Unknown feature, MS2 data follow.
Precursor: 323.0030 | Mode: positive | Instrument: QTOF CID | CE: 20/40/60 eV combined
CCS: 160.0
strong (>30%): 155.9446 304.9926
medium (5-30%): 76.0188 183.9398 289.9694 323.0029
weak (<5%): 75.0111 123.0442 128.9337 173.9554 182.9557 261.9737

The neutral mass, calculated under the [M+H]+ assumption, is 323.0030 - 1.0073 = 321.9957 Da.
Elemental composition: C13H11BrN2O3, +1.3 ppm, RDBE 9.
Fragment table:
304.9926 C13H10BrN2O2+, loss of water (H2O)
289.9694 C12H7BrN2O2+, loss of CH5O
261.9737 C11H7BrN2O+, loss of C2H5O2
183.9398 C6H3BrNO+, loss of C7H9NO2
182.9557 C6H4BrN2+, loss of C7H8O3
155.9446 C5H3BrN+, loss of C8H9NO3
76.0188 C5H2N+, loss of C8H10BrNO3
Parts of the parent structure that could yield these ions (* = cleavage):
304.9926 *c1ccc(OC)cc1NC(=O)c1ncccc1Br
289.9694 *c1ccc(O)c(NC(=O)c2ncccc2Br)c1
183.9398 *C(=O)c1ncccc1Br
155.9446 *c1ncccc1Br
Candidate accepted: COc1ccc(O)c(NC(=O)c2ncccc2Br)c1, C13H11BrN2O3.
